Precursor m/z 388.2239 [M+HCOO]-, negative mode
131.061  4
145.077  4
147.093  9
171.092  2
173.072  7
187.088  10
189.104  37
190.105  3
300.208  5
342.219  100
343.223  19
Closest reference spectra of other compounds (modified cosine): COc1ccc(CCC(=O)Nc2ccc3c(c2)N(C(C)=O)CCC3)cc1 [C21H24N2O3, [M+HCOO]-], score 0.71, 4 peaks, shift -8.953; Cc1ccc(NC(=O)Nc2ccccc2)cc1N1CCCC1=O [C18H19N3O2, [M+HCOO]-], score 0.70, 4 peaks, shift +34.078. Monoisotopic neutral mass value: 343.2260. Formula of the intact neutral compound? C20H29N3O2. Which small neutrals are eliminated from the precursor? CH2O2 (formic acid from the adduct) to 342.219. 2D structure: CC(=O)Nc1cccc2c1CCN(C(=O)NC1CCCCCCC1)C2. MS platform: Bruker timsTOF Pro 2. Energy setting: stepped 20/40/60 eV. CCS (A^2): 196.5.
